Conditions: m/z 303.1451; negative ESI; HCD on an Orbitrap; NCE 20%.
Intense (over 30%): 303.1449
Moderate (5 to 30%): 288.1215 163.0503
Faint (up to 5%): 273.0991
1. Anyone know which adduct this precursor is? [M-H]-
2. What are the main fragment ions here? 288.1215 C14H16N4O3-, 273.0991 C13H13N4O3-
3. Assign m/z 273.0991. C13H13N4O3-
4. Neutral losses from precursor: CH3 (a methyl radical) to 288.1215
5. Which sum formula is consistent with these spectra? C15H20N4O3
6. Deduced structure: COc1ccc(OC)c(Nc2nc(=O)c(C(C)(C)C)n[nH]2)c1
